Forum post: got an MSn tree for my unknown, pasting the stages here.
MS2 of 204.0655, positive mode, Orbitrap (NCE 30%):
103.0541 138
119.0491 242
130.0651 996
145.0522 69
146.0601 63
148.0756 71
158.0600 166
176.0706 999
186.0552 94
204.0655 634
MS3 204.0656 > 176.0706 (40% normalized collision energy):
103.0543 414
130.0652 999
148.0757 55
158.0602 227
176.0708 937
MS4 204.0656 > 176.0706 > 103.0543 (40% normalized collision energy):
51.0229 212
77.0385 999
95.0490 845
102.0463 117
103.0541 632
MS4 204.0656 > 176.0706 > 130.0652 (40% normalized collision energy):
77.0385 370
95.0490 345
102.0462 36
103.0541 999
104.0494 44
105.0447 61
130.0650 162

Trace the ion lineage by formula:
C11H10NO3+ -(CO)-> C10H10NO2+ -(CH2O2)-> C9H8N+
ADDUCT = [M+H]+
FORMULA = C11H9NO3
SMILES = Cc1ccc(-c2ocnc2C(=O)O)cc1
